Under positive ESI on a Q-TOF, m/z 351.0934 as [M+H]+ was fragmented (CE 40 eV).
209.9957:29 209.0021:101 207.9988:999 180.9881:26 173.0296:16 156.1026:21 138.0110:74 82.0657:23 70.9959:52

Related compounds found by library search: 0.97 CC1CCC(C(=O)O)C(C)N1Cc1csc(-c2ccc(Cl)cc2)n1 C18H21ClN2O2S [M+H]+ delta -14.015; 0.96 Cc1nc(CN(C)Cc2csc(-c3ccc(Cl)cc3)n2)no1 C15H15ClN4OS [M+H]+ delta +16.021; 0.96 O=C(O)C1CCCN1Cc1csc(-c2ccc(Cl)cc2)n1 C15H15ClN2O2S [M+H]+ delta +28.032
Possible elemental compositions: C17H19ClN2O2S (+1.6 ppm), C10H22Cl2FN4O2P (+5.6 ppm), C13H23N2O3PS2 (-7.6 ppm), C9H20FN2O9P (-8.3 ppm), C10H18N6O4S2 (+8.7 ppm); 117 CHNOPSFCl formulas within 10 ppm
Formula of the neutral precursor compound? C17H19ClN2O2S
Rings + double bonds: 9
Inferred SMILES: COC(=O)C1CCN(Cc2csc(-c3ccc(Cl)cc3)n2)CC1
